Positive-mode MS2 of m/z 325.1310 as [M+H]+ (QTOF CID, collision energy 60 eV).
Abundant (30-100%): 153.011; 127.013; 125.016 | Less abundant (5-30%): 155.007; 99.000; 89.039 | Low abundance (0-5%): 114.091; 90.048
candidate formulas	C16H21ClN2O3 (-1.1 ppm), C13H24O7S (-1.7 ppm), C12H22FN2O5P (-4.1 ppm), C9H20N6O5S (+6.6 ppm), C11H17N8O2P (+7.8 ppm); 48 CHNOPSFCl formulas within 10 ppm
formula	C16H21ClN2O3
fragments	153.011 C8H6ClO+; 125.016 C7H6Cl+; 89.039 C7H5+
diagnostic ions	125.016 = chlorobenzyl
rdbe	7
smiles	CNC(=O)C1(COC)CCCN1C(=O)c1cc(C)cc(Cl)c1
